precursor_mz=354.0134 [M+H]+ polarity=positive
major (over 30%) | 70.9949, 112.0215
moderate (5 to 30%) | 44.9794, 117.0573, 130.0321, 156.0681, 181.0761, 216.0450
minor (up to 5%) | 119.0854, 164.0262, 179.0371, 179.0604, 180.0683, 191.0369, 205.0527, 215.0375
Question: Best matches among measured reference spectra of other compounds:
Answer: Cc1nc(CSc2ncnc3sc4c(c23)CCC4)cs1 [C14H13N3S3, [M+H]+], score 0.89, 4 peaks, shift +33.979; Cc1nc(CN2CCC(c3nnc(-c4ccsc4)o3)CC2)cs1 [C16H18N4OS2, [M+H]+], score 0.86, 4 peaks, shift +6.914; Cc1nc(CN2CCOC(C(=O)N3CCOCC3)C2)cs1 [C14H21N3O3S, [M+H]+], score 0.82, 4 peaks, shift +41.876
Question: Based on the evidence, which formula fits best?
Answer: C14H12ClN3O2S2
Question: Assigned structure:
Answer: Cc1nc(CS(=O)(=O)c2nccn2-c2cccc(Cl)c2)cs1
Question: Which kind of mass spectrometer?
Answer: Orbitrap ID-X
Question: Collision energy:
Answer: NCE 60
